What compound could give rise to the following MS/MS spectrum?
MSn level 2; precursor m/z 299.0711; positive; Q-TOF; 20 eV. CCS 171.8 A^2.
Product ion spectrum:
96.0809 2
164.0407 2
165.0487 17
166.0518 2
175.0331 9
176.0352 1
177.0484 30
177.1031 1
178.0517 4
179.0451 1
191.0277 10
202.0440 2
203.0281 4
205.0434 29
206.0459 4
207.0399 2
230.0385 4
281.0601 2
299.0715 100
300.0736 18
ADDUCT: [M+H]+
NEUTRAL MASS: 298.0637
PRECURSOR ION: C13H11N6OS+
FORMULA: C13H10N6OS
RDBE: 12
GROUPS: amide, nitrile, benzene ring, thiazole
SMILES: n1(CC(=O)Nc2nc3ccc(C)cc3s2)cnc(C#N)n1
